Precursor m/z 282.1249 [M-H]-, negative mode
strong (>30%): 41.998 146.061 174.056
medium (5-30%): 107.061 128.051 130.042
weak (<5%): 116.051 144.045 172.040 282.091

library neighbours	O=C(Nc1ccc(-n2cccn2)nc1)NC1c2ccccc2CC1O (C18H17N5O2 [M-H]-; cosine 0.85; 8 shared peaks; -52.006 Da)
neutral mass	283.1321
formula	C16H17N3O2
fragments	174.056 C10H8NO2-, 146.061 C9H8NO-, 41.998 CNO-
smiles	Cc1cnccc1NC(=O)NC1c2ccccc2CC1O
instrument	Orbitrap ID-X, MSn scans merged into one pseudo-MS2
collision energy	NCE 15/20/40/60 merged
